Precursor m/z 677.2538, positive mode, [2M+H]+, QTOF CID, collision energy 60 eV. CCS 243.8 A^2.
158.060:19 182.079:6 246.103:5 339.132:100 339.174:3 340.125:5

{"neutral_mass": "338.1242", "formula": "C17H17F3N2O2", "fragments": "182.079 C7H11F3NO+, 158.060 C10H8NO+", "smiles": "O=C(c1cnc2ccccc2c1)N1CCCC(O)(C(F)(F)F)CC1"}
